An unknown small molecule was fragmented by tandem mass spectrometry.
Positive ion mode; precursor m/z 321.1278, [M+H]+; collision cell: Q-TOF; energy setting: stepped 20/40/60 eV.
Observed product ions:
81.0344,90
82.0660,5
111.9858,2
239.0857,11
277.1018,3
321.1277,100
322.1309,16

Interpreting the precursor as [M+H]+ gives M = 321.1278 - 1.0073, i.e. 320.1205 Da.
56 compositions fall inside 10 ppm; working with C16H20N2O3S (+3.3 ppm; RDBE 8).
Breaking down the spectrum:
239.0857 C11H15N2O2S+, loss of C5H6O
82.0660 C5H8N+, loss of C11H13NO3S
81.0344 C5H5O+, loss of C11H16N2O2S
Fragment-to-structure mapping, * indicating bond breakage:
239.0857 *N1CCC(c2nc(C(=O)OCC)cs2)CC1
82.0660 *C1CCN(*)CC1
81.0344 *Cc1ccco1
Taken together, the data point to CCOC(=O)c1csc(C2CCN(Cc3ccco3)CC2)n1 (C16H20N2O3S).
